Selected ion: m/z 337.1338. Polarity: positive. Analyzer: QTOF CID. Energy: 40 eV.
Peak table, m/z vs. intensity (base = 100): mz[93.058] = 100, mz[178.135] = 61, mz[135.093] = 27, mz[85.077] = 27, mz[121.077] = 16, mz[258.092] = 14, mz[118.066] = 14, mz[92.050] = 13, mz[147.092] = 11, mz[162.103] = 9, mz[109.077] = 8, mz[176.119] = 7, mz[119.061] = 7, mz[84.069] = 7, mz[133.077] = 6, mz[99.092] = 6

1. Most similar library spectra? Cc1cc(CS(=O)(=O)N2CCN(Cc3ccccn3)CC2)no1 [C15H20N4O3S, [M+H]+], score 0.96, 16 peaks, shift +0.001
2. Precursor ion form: [M+H]+
3. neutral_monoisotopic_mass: 336.1256
4. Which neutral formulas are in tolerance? C13H25N2O4PS (-2.2 ppm), C15H20N4O3S (+2.7 ppm), C16H13FN8 (+5.4 ppm), C12H18F2N4O5 (+5.9 ppm); 65 CHNOPSFCl formulas within 10 ppm
5. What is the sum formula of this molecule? C15H20N4O3S
6. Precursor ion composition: C15H21N4O3S+
7. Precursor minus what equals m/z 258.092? C5H5N
8. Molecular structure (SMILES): Cc1conc1CS(=O)(=O)N1CCN(Cc2ccccn2)CC1
